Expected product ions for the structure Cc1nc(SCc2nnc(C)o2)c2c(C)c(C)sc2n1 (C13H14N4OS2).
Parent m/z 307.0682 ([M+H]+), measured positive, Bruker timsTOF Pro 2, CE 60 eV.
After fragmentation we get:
dominant [>30%] at m/z 136.022 153.979 167.994 169.002 177.049.
intermediate [5-30%] at m/z 109.011 150.038 209.021.
Ion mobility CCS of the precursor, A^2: 168.7
